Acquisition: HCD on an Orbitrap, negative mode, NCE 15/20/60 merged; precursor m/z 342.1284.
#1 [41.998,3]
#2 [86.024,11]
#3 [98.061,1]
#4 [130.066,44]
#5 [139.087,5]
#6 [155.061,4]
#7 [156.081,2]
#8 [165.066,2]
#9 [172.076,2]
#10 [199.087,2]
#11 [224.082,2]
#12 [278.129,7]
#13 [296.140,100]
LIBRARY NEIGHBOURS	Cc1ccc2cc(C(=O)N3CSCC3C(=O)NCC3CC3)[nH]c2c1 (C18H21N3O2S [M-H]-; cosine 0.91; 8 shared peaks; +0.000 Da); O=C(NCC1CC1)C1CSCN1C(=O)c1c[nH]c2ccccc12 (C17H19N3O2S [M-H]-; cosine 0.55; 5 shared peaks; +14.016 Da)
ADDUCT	[M-H]-
CANDIDATE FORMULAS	C18H21N3O2S (+0.7 ppm), C18H18F5N (-0.8 ppm), C15H22FN3O3S (-2.7 ppm), C15H19F2N3O4 (+3.8 ppm), C12H24Cl2FN5O (+4.3 ppm); 29 CHNOPSFCl formulas within 5 ppm
FORMULA	C18H21N3O2S
FRAGMENTS	296.140 C17H18N3O2-, 278.129 C17H16N3O-, 155.061 C10H7N2-, 139.087 C7H11N2O-, 130.066 C9H8N-
SMILES	Cc1cccc2cc(C(=O)N3CSCC3C(=O)NCC3CC3)[nH]c12
